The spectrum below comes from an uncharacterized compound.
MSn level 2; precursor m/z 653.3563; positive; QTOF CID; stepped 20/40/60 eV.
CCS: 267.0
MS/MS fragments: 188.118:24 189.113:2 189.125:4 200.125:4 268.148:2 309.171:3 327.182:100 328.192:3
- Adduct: [2M+H]+
- What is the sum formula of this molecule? C18H22N4O2
- functional_groups: amide, benzene ring, pyrrolidine, pyrazole
- Connectivity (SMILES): CC(=O)N1CCC(C(=O)Nc2cc(-c3cc(C)cc(C)c3)n[nH]2)C1
